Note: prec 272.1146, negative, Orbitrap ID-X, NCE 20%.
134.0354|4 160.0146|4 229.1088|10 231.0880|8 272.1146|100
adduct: [M-H]-
candidate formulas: C10H19ClF3N3 (-0.3 ppm), C8H15F4N5O (+2.2 ppm), C13H15N5O2 (-2.6 ppm), C6H20FN7S2 (+4.8 ppm); 9 CHNOPSFCl formulas within 5 ppm
formula: C13H15N5O2
groups: urea; pyridine; pyrrolidine
smiles: Cc1noc(-c2ccc(NC(=O)N3CCCC3)cn2)n1
